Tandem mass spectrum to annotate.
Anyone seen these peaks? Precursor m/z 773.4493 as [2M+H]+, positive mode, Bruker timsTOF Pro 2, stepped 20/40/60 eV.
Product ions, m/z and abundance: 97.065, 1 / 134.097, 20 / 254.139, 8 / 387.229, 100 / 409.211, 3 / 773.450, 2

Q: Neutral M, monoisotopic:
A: 386.2206
Q: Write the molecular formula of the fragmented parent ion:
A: C44H61N4O8+
Q: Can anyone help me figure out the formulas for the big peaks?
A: 387.229 C22H31N2O4+; 254.139 C13H20NO4+; 134.097 C9H12N+
Q: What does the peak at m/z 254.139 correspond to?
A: C13H20NO4+
Q: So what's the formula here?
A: C22H30N2O4
Q: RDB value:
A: 9
Q: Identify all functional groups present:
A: amide, lactam, benzene ring, morpholine
Q: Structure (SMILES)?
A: C1(C)OCCC12CN(C(=O)C1CC(=O)N(c3cccc(C)c3C)C1)CC(C)O2
